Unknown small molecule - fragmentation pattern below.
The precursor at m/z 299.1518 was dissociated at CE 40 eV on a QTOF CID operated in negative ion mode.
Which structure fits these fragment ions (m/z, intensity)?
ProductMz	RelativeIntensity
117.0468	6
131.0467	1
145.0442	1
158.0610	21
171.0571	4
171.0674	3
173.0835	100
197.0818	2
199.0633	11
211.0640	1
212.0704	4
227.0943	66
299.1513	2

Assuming [M-H]-, subtracting the adduct gives 299.1518 + 1.0073 = 300.1591 Da for the neutral.
26 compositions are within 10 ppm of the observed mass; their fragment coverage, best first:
C16H20N4O2 +1.5 ppm, 99%
C8H24N6O4S +3.7 ppm, 97%
C9H17FN10O +6.6 ppm, 97%
C9H20N10S -0.8 ppm, 95%
C14H19F3N4 +9.6 ppm, 95%
C16H20N4O2 was retained as the molecular formula: +1.5 ppm, RDBE 9, best fragment agreement.
Fragment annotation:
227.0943 C12H11N4O-, loss of C4H8O
199.0633 C10H7N4O-, loss of C6H12O
173.0835 C9H9N4-, loss of C7H10O2
171.0674 C9H7N4-, loss of C7H12O2
158.0610 C10H8NO-, loss of C6H11N3O
Interpreted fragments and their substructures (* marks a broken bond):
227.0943 *C(C)C(=O)Nc1cccc(-c2nncn2C)c1
199.0633 *C(=O)Nc1cccc(-c2nncn2C)c1
173.0835 *Nc1cccc(-c2nncn2C)c1
171.0674 *Nc1cccc(-c2nncn2C)c1
The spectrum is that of 2-(cyclopropylmethoxy)-N-[3-(4-methyl-4H-1,2,4-triazol-3-yl)phenyl]propanamide, C16H20N4O2, SMILES CC(OCC1CC1)C(=O)Nc1cccc(-c2nncn2C)c1.
